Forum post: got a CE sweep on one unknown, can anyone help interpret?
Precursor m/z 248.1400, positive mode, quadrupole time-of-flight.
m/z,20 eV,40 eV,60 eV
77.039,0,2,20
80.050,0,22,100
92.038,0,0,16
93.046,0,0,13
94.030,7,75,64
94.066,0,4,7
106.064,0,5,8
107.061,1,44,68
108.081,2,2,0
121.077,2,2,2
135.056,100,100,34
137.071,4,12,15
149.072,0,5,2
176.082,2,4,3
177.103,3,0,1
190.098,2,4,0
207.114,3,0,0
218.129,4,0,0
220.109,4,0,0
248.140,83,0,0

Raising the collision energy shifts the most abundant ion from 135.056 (C7H7N2O+) to 80.050 (C5H6N+).
How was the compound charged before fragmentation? [M+H]+. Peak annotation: 137.071 C7H9N2O+, 135.056 C7H7N2O+, 107.061 C6H7N2+, 94.030 C5H4NO+, 93.046 C5H5N2+, 92.038 C5H4N2+, 80.050 C5H6N+, 77.039 C6H5+. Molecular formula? C13H17N3O2. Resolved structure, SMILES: C1CC1N(C(=O)c1cnc(C)nc1C)C1COC1.
